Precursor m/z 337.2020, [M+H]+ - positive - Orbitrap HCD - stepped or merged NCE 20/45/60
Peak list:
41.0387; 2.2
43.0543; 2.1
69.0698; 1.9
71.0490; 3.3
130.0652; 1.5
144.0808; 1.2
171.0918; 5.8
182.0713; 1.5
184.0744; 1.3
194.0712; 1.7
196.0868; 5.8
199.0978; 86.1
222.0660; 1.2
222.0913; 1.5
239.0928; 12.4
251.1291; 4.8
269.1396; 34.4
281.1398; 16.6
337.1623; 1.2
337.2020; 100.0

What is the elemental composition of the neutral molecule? C20H24N4O. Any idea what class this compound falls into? Quinolines and derivatives / Aminoquinolines and derivatives. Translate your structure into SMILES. CCCc1nc(-c2cc3ccc(C)cc3nc2NC2CCCC2)no1.
